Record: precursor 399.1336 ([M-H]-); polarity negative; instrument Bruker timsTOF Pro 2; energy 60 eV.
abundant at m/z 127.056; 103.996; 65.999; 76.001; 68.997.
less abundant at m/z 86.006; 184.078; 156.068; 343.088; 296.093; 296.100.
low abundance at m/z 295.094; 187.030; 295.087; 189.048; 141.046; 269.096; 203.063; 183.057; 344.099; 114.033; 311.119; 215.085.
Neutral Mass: 400.1399
Fragments: 156.068 C10H8N2-, 127.056 C10H7-, 103.996 C3F2NO-, 76.001 C2F2N-, 68.997 CF3-
Formula: C22H19F3N2O2
Groups: amide, benzene ring, trifluoromethyl
Smiles: CN(Cc1ccc(C(=O)NCC(F)(F)F)cc1)C(=O)c1ccc2ccccc2c1
